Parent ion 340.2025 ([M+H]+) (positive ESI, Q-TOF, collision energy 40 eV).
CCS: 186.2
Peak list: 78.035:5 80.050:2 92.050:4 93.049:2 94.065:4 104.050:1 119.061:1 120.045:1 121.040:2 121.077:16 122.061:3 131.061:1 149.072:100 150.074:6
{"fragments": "149.072 C8H9N2O+; 121.077 C7H9N2+; 94.065 C6H8N+; 92.050 C6H6N+; 78.035 C5H4N+", "formula": "C20H25N3O2", "rdbe": "10", "smiles": "CN(C)c1ncccc1C(=O)N1CCC(OCc2ccccc2)CC1"}
